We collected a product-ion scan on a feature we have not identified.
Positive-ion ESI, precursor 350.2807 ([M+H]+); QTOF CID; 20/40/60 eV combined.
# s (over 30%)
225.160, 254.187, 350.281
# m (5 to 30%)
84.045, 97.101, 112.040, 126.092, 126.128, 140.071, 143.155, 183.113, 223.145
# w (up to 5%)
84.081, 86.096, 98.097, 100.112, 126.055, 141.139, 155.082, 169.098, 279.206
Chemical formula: C20H35N3O2
Top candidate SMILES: CCC1CN(C)CCCN1C(=O)C1CC(=O)N(C2CCCCCC2)C1
Compound: 1-cycloheptyl-4-(2-ethyl-4-methyl-1,4-diazepane-1-carbonyl)pyrrolidin-2-one
